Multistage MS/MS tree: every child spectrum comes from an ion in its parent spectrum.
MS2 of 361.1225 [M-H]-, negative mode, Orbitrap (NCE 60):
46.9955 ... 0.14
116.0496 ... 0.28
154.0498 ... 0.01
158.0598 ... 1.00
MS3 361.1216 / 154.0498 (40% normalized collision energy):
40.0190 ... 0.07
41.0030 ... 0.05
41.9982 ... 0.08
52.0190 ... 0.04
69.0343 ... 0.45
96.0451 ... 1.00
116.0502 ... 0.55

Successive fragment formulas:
C18H21N2O4S-, minus C11H13NOS gives C7H8NO3-
Give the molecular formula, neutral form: C18H22N2O4S. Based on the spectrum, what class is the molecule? Organic acids and derivatives > Carboxylic acids and derivatives > Amino acids, peptides, and analogues. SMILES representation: C(=O)(CCn1cc(C(C)=O)c2ccccc21)NC(CCSC)C(=O)O.
